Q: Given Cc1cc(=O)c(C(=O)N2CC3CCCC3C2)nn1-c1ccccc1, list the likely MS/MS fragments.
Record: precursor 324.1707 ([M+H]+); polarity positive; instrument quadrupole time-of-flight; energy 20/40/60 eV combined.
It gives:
strong (>30%): 142.053 [C9H6N2+] 185.072 [C11H9N2O+] 324.172 [C19H22N3O2+]
medium (5-30%): 89.039 116.050 130.066 213.066 [C12H9N2O2+]
weak (<5%): 77.039 [C6H5+] 103.055 110.097 [C7H12N+] 115.042 118.066 [C8H8N+] 155.061 [C10H7N2+] 156.068 [C10H8N2+] 187.086 [C11H11N2O+] 215.082 [C12H11N2O2+]
CCS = 176.9
